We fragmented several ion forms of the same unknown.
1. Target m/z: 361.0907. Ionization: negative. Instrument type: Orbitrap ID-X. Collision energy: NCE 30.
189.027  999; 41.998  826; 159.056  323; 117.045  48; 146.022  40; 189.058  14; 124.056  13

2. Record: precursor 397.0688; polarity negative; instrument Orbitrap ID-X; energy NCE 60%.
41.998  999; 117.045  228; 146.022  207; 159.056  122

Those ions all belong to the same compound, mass 362.0980 from 361.0907 as [M-H]-; 362.0994 from 397.0688 as [M+Cl]-.
formula	C17H13F3N4O2
fragments	from the [M+Cl]- precursor, 159.056 C9H7N2O-, 146.022 C6H3F3N-, 117.045 C7H5N2-, 41.998 CNO-
smiles	O=C(NCCc1nnc(-c2ccccc2)o1)c1ccnc(C(F)(F)F)c1
